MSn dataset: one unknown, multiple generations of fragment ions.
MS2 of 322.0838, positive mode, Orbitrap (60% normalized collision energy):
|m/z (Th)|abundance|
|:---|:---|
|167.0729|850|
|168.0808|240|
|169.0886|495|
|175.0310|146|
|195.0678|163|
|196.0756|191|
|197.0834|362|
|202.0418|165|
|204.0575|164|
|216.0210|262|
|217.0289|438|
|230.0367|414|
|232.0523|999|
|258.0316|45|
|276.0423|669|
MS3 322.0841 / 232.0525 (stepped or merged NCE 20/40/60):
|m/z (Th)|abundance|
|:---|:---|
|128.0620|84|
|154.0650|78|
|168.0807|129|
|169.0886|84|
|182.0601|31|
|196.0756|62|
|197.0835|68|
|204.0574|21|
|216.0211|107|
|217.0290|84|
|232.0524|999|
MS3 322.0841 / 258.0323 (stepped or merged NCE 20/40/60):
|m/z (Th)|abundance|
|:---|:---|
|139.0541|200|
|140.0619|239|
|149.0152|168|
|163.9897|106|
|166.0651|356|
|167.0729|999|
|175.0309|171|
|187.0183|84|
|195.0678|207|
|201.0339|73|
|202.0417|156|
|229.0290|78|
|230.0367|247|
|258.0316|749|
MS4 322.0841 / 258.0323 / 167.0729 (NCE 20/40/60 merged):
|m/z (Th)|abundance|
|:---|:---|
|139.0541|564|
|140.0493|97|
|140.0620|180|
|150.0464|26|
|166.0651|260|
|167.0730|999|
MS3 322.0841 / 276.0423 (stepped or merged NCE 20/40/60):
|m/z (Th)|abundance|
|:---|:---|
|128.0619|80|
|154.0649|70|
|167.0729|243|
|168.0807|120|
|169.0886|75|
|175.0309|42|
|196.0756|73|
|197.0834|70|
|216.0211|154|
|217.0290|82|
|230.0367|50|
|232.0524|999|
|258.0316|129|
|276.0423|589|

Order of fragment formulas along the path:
C16H17ClNO4+, minus C3H6O3 gives C13H11ClNO+
C16H17ClNO4+, minus C2H8O2 gives C14H9ClNO2+, minus C2ClO2 gives C12H9N+
C16H17ClNO4+, minus C2H6O gives C14H11ClNO3+
ADDUCT: [M+H]+
FORMULA: C16H16ClNO4
SMILES: O(CC)C(=O)c1cc(-c2cc(Cl)ccc2C(=O)O)n(C)c1C
